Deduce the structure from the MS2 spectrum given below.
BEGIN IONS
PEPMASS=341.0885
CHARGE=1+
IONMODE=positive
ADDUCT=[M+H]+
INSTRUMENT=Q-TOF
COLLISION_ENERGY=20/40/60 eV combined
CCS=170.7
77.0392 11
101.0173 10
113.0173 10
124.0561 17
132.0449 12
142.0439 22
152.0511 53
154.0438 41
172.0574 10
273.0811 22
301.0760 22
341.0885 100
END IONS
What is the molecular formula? C14H14F2N4O2S
Give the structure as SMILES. Cc1nsc(NC2CCN(c3ccccc3OC(F)F)C2=O)n1
